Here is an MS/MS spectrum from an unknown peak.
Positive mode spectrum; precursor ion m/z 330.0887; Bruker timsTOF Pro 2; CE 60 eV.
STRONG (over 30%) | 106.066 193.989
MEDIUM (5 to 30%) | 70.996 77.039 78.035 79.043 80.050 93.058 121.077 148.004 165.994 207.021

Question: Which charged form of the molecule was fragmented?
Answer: [M+H]+
Question: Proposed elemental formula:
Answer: C14H14F3N3OS
Question: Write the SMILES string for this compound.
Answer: Cc1nc(C(F)(F)F)sc1C(=O)N(C)C(C)c1cccnc1
